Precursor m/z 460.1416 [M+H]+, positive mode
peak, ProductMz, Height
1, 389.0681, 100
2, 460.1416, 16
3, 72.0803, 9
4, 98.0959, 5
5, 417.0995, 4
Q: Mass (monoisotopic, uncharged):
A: 459.1341
Q: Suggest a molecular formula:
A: C21H23Cl2N7O
Q: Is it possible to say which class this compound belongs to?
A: Diazinanes / Piperazines
Q: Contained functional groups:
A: tertiary amine, aniline nitrogen, benzene ring, piperazine, pyrimidine, aryl chloride
Q: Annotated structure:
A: c1(Cl)cc(Cl)cc(Nc2nc(=O)cc(-c3cnc(N4CCN(CC)CC4)nc3C)[nH]2)c1
Q: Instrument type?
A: Orbitrap ID-X
Q: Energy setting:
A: 30% (normalized)
